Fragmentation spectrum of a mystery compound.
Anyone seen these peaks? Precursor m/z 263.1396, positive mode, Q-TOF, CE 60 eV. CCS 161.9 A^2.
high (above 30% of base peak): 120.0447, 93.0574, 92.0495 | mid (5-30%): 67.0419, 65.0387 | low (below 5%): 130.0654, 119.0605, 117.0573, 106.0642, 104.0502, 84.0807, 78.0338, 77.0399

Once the [M+H]+ adduct is accounted for, M = 263.1396 - 1.0073 = 262.1323 Da.
Mass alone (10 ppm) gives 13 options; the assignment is C14H18N2O3, error +2.2 ppm, RDBE 7.
Reading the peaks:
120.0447 C7H6NO+, loss of C7H13NO2
93.0574 C6H7N+, loss of C8H12NO3
92.0495 C6H6N+, loss of C8H13NO3
67.0419 C4H5N+, loss of C10H14NO3
65.0387 C5H5+, loss of C9H14N2O3
Pretty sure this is methyl 2-[N-cyclopropyl-2-(pyridin-3-yl)acetamido]propanoate, C14H18N2O3, SMILES COC(=O)C(C)N(C(=O)Cc1cccnc1)C1CC1.
